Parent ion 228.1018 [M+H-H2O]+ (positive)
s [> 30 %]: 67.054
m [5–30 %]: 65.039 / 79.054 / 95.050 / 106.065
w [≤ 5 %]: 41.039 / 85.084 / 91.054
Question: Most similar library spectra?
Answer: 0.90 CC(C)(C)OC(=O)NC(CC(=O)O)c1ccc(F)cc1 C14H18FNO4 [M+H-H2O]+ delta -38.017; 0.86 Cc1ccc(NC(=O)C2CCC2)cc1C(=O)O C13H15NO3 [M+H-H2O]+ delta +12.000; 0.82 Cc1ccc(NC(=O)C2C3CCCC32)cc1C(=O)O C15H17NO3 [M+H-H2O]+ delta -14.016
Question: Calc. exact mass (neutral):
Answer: 245.1052
Question: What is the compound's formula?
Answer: C14H15NO3
Question: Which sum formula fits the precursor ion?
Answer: C14H14NO2+
Question: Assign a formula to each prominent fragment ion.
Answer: 106.065 C7H8N+, 95.050 C6H7O+, 79.054 C6H7+, 67.054 C5H7+, 65.039 C5H5+, 41.039 C3H5+
Question: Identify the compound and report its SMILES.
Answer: Cc1ccc(NC(=O)C2CC=CC2)cc1C(=O)O
Question: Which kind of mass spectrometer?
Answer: Orbitrap ID-X
Question: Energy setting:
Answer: NCE 60%
